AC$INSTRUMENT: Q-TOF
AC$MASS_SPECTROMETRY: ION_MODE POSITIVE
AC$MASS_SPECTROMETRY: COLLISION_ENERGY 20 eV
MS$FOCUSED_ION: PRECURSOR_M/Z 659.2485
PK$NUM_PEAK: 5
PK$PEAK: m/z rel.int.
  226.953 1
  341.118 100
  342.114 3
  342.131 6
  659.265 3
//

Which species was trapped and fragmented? [2M+Na]+
MolecularFormula: C13H17F3N4O2
Rings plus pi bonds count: 6
